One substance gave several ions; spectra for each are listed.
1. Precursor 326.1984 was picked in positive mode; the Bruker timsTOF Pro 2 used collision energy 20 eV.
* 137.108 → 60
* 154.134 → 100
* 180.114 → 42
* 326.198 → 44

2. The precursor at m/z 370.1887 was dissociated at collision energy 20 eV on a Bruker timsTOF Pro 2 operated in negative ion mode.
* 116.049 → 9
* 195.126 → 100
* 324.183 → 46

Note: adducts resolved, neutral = 325.1911 from 326.1984 as [M+H]+, 325.1905 from 370.1887 as [M+HCOO]-.
formula: C18H23N5O
fragments: from the [M+HCOO]- precursor, 324.183 C18H22N5O-; 195.126 C9H15N4O-; 116.049 C8H6N-
smiles: CC(C)Cn1ccnc1CNC(=O)NCCc1cccc(C#N)c1
